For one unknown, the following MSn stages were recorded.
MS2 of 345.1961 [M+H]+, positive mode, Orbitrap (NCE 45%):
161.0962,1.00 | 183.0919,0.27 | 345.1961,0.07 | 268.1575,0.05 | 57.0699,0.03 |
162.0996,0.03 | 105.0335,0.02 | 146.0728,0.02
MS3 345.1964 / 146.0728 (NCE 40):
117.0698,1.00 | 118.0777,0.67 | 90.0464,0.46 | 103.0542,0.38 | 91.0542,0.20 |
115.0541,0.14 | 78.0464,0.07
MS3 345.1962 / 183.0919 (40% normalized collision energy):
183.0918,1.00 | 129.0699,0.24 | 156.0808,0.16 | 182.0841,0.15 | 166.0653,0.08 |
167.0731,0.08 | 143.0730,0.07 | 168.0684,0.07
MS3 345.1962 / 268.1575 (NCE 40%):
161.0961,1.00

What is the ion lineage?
C23H25N2O+, minus C13H15N2 gives C10H10O+
C23H25N2O+, minus C11H14O gives C12H11N2+
C23H25N2O+, minus C6H5 gives C17H20N2O+
Assigned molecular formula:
C23H24N2O
Deduced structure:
c1cc(NC(=O)c2ccc(C(C)(C)C)cc2)ccc1Nc1ccccc1
